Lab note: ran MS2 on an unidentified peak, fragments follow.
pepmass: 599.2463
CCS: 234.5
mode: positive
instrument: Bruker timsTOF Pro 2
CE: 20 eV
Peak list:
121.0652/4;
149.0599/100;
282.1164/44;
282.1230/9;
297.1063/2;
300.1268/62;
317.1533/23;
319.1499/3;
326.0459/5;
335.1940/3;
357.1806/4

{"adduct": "[2M+H]+", "neutral_mass": "299.1191", "fragments": "300.1268 C14H22NO4S+; 282.1164 C14H20NO3S+; 149.0599 C9H9O2+; 121.0652 C8H9O+", "formula": "C14H21NO4S", "rdbe": "5", "smiles": "Cc1cc(CNS(=O)(=O)CC(C)(C)C)ccc1C(=O)O", "name": "4-[(2,2-dimethylpropanesulfonamido)methyl]-2-methylbenzoic acid"}
